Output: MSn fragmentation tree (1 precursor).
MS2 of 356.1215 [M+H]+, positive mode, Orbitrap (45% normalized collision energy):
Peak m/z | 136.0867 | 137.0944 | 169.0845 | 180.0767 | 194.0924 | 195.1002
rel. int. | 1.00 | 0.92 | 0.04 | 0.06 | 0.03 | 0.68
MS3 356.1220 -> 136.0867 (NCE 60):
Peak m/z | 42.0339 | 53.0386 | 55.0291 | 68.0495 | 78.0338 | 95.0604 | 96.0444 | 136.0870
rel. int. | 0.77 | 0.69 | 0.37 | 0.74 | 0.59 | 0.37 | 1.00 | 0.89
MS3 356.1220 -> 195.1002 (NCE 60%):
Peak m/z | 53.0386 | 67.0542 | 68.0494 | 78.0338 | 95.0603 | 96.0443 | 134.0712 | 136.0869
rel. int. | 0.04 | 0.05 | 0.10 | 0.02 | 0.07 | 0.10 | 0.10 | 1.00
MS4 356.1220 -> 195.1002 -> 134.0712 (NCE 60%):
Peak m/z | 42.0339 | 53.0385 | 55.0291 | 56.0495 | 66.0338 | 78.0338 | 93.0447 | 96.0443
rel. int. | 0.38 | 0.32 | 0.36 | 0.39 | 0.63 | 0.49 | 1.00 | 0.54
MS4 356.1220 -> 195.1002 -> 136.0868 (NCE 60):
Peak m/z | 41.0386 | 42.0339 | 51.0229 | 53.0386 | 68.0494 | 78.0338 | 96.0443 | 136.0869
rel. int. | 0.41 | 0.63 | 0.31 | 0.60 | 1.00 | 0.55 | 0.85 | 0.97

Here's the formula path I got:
C16H17F3N3O3+ -(C9H7F3O3)-> C7H10N3+
C16H17F3N3O3+ -(C7H4F3O)-> C9H13N3O2+ -(C2H5O2)-> C7H8N3+
C16H17F3N3O3+ -(C7H4F3O)-> C9H13N3O2+ -(C2H3O2)-> C7H10N3+
Formula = C16H16F3N3O3
Smiles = COC(=O)C1CCc2nnc(COc3cccc(C(F)(F)F)c3)n2C1
